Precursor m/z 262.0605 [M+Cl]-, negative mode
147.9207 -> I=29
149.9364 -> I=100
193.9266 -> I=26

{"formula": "C9H13N3O4", "instrument": "Orbitrap ID-X", "collision_energy": "merged NCE 15/20/60"}
